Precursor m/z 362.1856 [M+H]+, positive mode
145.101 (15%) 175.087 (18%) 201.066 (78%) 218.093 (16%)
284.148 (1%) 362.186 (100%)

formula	C22H23N3O2
fragments	218.093 C11H12N3O2+; 201.066 C11H9N2O2+; 175.087 C10H11N2O+; 145.101 C11H13+
rdbe	13
groups	urea, benzene ring, pyridine
smiles	Cn1c(=O)ccc2ccc(NC(=O)NC3(C)CCCc4ccccc43)cc21
instrument	Orbitrap ID-X
collision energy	NCE 20%
